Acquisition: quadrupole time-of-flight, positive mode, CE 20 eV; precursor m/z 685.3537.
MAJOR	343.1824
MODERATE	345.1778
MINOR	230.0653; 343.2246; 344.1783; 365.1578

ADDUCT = [2M+H]+
FORMULA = C15H26N4O3S
